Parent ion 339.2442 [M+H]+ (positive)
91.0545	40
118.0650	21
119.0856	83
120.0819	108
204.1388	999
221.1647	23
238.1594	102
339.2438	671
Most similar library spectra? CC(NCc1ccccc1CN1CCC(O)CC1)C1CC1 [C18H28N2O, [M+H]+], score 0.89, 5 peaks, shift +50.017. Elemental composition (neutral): C22H30N2O. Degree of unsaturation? 9. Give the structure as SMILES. c1(CN2CCC(O)CC2)ccccc1CNC(CC)c1ccccc1. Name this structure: 1-[(2-{[(1-phenylpropyl)amino]methyl}phenyl)methyl]piperidin-4-ol. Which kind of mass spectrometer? Bruker timsTOF Pro 2. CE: 20 eV. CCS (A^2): 179.9.
